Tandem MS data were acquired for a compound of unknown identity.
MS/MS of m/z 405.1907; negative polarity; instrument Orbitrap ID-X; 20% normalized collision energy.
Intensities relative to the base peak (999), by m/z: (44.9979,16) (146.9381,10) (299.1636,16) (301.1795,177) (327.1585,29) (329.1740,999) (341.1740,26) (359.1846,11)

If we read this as [M+HCOO]-, the neutral should be 405.1907 - 44.9982 = 360.1925 Da.
Only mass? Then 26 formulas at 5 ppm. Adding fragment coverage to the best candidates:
C16H29ClN4O3 -0.9 ppm, 99%
C11H26F2N6O5 -2.2 ppm, 99%
C21H28O5 -3.3 ppm, 99%
C12H30FN4O5P -3.6 ppm, 99%
Rather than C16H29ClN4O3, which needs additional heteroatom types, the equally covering C21H28O5 is selected (-3.3 ppm, RDBE 8).
Observed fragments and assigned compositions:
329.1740 C20H25O4-, loss of C2H4O3
301.1795 C19H25O3-, loss of C3H4O4
Bond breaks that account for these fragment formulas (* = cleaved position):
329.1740 *C(=O)C1(O)CCC2C3CCC4=CC(=O)CCC4(C)C3C(=O)CC21C
301.1795 *C1(O)CCC2C3CCC4=CC(=O)CCC4(C)C3C(=O)CC21C
What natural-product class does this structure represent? Terpenoids; Steroids
Output: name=cortisone; formula=C21H28O5; smiles=CC12CCC(=O)C=C1CCC1C2C(=O)CC2(C)C1CCC2(O)C(=O)CO
Stereochemical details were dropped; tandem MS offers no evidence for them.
